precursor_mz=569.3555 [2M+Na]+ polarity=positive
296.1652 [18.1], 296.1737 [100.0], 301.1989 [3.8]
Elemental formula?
C16H23N3O
Instrument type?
Bruker timsTOF Pro 2
Which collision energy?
stepped 20/40 eV
Collision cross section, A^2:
254.0
